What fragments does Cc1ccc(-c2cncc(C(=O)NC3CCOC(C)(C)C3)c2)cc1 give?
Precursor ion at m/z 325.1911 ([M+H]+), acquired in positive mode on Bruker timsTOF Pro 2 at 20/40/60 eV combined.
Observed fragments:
low abundance (below 5%): m/z 128.0627	154.0660 [C11H8N+]	155.0735 [C11H9N+]	167.0743 [C12H9N+]
less abundant (5-30%): m/z 168.0815 [C12H10N+]	170.0972 [C12H12N+]	196.0793	198.0921 [C13H12NO+]	239.1187 [C15H15N2O+]	251.1188 [C16H15N2O+]
abundant (above 30% of base peak): m/z 213.1032 [C13H13N2O+]	325.1931 [C20H25N2O2+]
